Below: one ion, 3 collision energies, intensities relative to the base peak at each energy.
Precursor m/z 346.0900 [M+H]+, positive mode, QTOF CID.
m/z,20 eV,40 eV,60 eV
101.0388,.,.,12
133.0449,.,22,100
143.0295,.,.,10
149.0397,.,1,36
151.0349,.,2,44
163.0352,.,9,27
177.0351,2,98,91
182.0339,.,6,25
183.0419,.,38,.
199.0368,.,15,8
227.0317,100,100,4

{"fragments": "227.0317 C11H6F3O2+; 199.0368 C10H6F3O+; 183.0419 C10H6F3+; 182.0339 C10H5F3+; 163.0352 C10H5F2+; 151.0349 C9H5F2+; 101.0388 C8H5+", "formula": "C15H14F3NO5", "smiles": "COC(=O)C(CO)NC(=O)C1=Cc2ccccc2OC1C(F)(F)F"}
